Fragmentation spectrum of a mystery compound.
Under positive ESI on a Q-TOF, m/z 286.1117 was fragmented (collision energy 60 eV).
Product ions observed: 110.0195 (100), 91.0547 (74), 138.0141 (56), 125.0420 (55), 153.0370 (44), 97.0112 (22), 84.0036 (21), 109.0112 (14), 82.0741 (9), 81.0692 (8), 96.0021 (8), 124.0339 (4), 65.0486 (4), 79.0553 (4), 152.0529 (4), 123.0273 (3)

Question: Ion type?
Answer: [M+H]+
Question: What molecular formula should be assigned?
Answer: C13H19NO4S
Question: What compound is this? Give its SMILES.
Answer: O=C(NC(CCOC)C(=O)O)c1ccc(C(C)C)s1
